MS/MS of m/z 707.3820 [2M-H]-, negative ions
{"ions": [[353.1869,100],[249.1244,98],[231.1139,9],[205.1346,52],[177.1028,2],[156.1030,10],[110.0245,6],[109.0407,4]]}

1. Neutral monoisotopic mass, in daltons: 354.1943
2. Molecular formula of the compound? C21H26N2O3
3. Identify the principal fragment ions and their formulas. 353.1869 C21H25N2O3-, 249.1244 C13H17N2O3-, 205.1346 C12H17N2O-
4. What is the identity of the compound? 3-{1-[1-(2-phenylethyl)-1H-pyrrole-2-carbonyl]piperidin-3-yl}propanoic acid
5. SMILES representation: O=C(O)CCC1CCCN(C(=O)c2cccn2CCc2ccccc2)C1
6. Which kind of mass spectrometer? Bruker timsTOF Pro 2
7. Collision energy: 60 eV
8. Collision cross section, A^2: 261.6
